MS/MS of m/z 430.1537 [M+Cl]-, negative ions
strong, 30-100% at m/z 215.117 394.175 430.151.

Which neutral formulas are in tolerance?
C22H25N3O4 (-0.5 ppm), C22H31ClFNS (-1.7 ppm), C15H25N9O2S (-2.3 ppm), C19H26FN3O5 (-3.4 ppm), C15H22F5N7 (-3.5 ppm); 43 CHNOPSFCl formulas within 5 ppm
What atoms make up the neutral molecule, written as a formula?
C22H25N3O4
Fragmentation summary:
394.175 C22H24N3O4-
Inferred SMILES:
COc1cc(NC(=O)Nc2ccc3c(c2)CCCN3C(=O)C2CC2)cc(OC)c1
MS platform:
Orbitrap ID-X
Collision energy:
15% (normalized)
